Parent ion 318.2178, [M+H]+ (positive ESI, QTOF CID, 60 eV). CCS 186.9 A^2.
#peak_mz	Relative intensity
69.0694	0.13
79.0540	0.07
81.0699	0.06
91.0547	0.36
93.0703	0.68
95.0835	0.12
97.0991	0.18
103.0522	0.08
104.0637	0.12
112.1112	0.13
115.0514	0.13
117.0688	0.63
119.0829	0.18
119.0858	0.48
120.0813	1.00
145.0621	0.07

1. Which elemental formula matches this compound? C18H27N3O2
2. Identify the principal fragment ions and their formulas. 120.0813 C8H10N+; 119.0858 C9H11+; 117.0688 C9H9+; 115.0514 C4H7N2O2+; 112.1112 C7H14N+; 93.0703 C7H9+; 91.0547 C7H7+; 69.0694 C5H9+
3. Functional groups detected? amide, urea, benzene ring
4. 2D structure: Cc1cccc(C(CC(=O)NC2CCCCCC2)NC(N)=O)c1
